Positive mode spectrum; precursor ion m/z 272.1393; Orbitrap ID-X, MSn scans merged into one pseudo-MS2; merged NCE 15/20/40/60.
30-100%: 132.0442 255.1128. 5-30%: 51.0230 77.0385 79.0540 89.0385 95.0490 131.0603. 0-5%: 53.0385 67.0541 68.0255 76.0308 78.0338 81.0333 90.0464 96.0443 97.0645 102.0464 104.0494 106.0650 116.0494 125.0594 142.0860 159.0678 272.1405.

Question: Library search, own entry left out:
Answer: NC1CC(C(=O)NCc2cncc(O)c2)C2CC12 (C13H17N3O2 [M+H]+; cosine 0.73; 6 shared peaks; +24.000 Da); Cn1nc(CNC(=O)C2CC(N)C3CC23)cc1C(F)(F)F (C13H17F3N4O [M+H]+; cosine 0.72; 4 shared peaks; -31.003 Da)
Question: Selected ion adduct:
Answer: [M+H]+
Question: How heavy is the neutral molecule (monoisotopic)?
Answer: 271.1321
Question: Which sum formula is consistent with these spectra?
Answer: C15H17N3O2
Question: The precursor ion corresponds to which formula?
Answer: C15H18N3O2+
Question: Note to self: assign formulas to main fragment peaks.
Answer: 255.1128 C15H15N2O2+; 132.0442 C8H6NO+; 131.0603 C8H7N2+; 95.0490 C6H7O+; 89.0385 C7H5+; 79.0540 C6H7+; 77.0385 C6H5+; 51.0230 C4H3+
Question: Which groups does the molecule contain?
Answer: primary amine; benzene ring
Question: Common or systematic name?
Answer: 1-[4-(5-{7-oxabicyclo[2.2.1]heptan-2-yl}-1,2,4-oxadiazol-3-yl)phenyl]methanamine
Question: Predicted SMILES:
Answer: NCc1ccc(-c2noc(C3CC4CCC3O4)n2)cc1
